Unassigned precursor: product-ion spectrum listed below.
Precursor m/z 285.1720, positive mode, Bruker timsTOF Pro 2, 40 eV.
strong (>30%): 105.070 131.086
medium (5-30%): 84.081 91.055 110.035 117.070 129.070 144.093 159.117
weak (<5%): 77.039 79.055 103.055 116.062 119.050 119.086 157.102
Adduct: [M+H]+
Formula: C16H20N4O
Smiles: Cc1ccc(C2CCCCN2C(=O)Nc2cn[nH]c2)cc1
Name: 2-(4-methylphenyl)-N-(1H-pyrazol-4-yl)piperidine-1-carboxamide
